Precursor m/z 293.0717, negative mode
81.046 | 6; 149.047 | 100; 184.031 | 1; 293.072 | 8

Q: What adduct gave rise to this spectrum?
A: [M-H]-
Q: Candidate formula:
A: C12H14N4O3S
Q: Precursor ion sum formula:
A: C12H13N4O3S-
Q: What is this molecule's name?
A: methyl 4-ethyl-2-(1-methyl-1H-pyrazole-5-amido)-1,3-thiazole-5-carboxylate
Q: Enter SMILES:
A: O=C(Nc1nc(CC)c(C(=O)OC)s1)c1ccnn1C
Q: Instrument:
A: Bruker timsTOF Pro 2
Q: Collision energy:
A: 40 eV
Q: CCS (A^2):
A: 169.7
